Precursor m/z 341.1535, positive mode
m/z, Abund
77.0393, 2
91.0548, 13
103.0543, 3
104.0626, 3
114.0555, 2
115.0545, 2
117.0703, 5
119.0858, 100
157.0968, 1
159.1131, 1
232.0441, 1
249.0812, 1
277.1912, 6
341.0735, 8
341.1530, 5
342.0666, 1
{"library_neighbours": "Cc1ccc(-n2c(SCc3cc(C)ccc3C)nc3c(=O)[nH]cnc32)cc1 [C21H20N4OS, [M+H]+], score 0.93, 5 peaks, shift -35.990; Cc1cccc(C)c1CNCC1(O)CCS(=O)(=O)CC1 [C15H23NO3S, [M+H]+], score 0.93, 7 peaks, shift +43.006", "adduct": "[M+H]+", "candidate_formulas": "C15H22FN4O2P (-0.6 ppm), C16H24N2O4S (+1.6 ppm), C22H19F3 (+6.9 ppm); 58 CHNOPSFCl formulas within 10 ppm", "formula": "C16H24N2O4S", "precursor_ion": "C16H25N2O4S+", "fragments": "119.0858 C9H11+; 117.0703 C9H9+; 91.0548 C7H7+", "rdbe": "6", "groups": "carboxylic acid, tertiary amine, sulfonamide, benzene ring, piperidine", "smiles": "Cc1cccc(C)c1CS(=O)(=O)NC1CCN(CC(=O)O)CC1", "instrument": "Bruker timsTOF Pro 2", "collision_energy": "20/40/60 eV combined", "ccs": "177.4"}
